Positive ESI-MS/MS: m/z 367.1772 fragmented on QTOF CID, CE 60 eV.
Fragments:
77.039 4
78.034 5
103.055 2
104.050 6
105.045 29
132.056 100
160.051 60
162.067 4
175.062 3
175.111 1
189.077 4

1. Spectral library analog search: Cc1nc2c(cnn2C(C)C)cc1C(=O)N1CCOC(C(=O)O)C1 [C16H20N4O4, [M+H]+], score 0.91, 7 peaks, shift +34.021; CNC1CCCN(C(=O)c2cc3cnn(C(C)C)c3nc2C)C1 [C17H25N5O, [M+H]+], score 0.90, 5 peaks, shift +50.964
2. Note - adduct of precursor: [M+H]+
3. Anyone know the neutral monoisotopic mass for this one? 366.1692
4. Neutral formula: C20H22N4O3
5. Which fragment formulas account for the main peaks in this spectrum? 189.077 C9H9N4O+; 175.062 C8H7N4O+; 162.067 C8H8N3O+; 160.051 C8H6N3O+; 132.056 C7H6N3+; 77.039 C6H5+
6. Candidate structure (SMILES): Cc1nc2c(cnn2C(C)C)cc1C(=O)NCC(C(=O)O)c1ccccc1
7. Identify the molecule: 3-{[6-methyl-1-(propan-2-yl)-1H-pyrazolo[3,4-b]pyridin-5-yl]formamido}-2-phenylpropanoic acid
